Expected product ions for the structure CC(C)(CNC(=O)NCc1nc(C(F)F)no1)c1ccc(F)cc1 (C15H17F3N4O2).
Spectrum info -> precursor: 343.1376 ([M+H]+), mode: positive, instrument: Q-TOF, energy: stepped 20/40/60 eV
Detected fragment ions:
83.0293 0.04 | 103.0550 0.02 | 109.0453 0.68 = C7H6F+ | 121.0208 0.19 = C3H3F2N2O+ | 123.0249 0.04 | 123.0607 0.04 = C8H8F+ | 150.0475 1.00 = C4H6F2N3O+ | 151.0920 0.09 = C10H12F+ | 194.0984 0.03
CCS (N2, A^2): 170.0
